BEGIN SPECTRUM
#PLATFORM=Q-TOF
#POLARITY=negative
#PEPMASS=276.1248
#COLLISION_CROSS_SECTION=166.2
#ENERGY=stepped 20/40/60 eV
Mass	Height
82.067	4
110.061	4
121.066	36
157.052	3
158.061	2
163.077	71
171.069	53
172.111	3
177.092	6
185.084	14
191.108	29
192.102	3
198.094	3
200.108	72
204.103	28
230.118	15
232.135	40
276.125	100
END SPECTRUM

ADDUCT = [M-H]-
PRECURSOR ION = C15H18NO4-
FRAGMENTS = 232.135 C14H18NO2-, 204.103 C12H14NO2-, 200.108 C13H14NO-, 171.069 C11H9NO-, 121.066 C8H9O-
FORMULA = C15H19NO4
RDBE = 7
GROUPS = carboxylic acid; amide; methoxy; benzene ring
SMILES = COCc1cccc(C(=O)N(C2CC2)C(C)C(=O)O)c1
